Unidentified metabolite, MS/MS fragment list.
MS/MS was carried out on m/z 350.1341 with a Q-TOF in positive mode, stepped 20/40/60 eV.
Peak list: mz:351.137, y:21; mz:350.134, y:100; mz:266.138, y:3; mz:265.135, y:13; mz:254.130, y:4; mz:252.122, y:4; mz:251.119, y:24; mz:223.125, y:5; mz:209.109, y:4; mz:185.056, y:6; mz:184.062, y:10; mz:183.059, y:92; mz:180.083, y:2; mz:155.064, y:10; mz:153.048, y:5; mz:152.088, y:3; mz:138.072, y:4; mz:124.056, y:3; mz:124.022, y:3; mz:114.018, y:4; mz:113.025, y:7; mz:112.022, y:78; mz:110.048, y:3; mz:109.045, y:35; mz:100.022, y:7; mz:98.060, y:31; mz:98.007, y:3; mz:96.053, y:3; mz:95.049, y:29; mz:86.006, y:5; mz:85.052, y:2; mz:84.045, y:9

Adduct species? [M+H]+. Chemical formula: C17H20FN3O2S. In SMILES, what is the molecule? CN(Cc1cccc(F)c1)C(=O)CN1CCOC(c2nccs2)C1.
